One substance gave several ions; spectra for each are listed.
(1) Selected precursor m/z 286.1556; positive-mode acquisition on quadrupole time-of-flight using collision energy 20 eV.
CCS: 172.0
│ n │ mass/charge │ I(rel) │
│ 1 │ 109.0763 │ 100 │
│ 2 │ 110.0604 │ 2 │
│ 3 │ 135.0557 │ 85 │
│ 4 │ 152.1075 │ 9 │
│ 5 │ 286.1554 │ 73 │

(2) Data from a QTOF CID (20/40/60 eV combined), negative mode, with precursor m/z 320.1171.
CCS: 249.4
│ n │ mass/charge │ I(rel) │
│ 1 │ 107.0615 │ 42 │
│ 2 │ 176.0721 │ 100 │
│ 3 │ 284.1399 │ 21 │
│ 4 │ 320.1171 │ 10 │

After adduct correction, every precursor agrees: 285.1483 from 286.1556 as [M+H]+, 285.1477 from 320.1171 as [M+Cl]-.
1. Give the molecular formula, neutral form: C16H19N3O2
2. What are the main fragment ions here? from the [M+H]+ precursor, 152.1075 C9H14NO+; 135.0557 C7H7N2O+; 109.0763 C6H9N2+
3. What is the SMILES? Cc1cnccc1NC(=O)NCC(O)Cc1ccccc1
